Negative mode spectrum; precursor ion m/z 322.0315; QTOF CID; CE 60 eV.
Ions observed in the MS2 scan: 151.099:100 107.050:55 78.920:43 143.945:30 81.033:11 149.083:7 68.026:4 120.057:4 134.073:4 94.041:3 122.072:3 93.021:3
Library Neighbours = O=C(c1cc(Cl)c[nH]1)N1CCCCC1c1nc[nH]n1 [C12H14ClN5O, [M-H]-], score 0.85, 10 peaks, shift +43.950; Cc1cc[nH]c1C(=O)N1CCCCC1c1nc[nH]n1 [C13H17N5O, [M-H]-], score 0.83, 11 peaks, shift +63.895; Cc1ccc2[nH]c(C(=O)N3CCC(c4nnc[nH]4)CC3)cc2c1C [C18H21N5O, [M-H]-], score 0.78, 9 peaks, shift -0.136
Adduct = [M-H]-
Neutral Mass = 323.0382
Formula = C12H14BrN5O
Fragments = 151.099 C7H11N4-; 149.083 C7H9N4-; 143.945 C4H3BrN-; 134.073 C7H8N3-; 120.057 C6H6N3-; 81.033 C5H5O-; 78.920 Br-; 68.026 C2H2N3-
Diagnostic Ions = 78.920 = bromide
Smiles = O=C(c1cc(Br)c[nH]1)N1CCCCC1c1nc[nH]n1
Name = 1-(4-bromo-1H-pyrrole-2-carbonyl)-2-(1H-1,2,4-triazol-3-yl)piperidine
